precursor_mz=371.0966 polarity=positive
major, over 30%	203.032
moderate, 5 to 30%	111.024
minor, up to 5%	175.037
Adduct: [M+H]+
Possible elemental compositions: C22H20Cl2O (+0.5 ppm), C15H13F3N4O4 (+1.2 ppm), C11H9F3N10O2 (+8.4 ppm); 149 CHNOPSFCl formulas within 10 ppm
Chemical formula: C15H13F3N4O4
What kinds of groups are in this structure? carboxylic acid; amide; benzene ring; trifluoromethyl
Enter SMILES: O=C(O)C1Cn2cnnc2CN1C(=O)c1ccc(OCC(F)(F)F)cc1
MS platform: Bruker timsTOF Pro 2
Collision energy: 40 eV
Collision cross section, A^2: 186.7
